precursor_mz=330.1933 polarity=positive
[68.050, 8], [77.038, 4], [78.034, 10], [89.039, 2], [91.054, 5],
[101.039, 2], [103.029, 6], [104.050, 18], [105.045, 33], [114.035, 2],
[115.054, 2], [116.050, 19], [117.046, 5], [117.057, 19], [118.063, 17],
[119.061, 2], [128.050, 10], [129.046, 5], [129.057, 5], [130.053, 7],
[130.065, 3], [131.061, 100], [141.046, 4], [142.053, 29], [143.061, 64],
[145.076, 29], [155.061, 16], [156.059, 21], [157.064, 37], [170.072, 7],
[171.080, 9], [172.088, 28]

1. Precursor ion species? [M+H]+
2. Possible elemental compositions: C17H23N5O2 (+2.6 ppm), C9H28ClN9S (-5.1 ppm), C12H24ClN9 (+5.2 ppm); 26 CHNOPSFCl formulas within 10 ppm
3. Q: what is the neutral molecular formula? C17H23N5O2
4. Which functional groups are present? amide, alcohol, tertiary amine, pyridine, piperidine, pyrazole
5. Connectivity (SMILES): Cn1cc(CN2CCCC(O)(CC(N)=O)C2)c(-c2cccnc2)n1
6. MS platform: Bruker timsTOF Pro 2
7. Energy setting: 60 eV
8. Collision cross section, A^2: 172.7
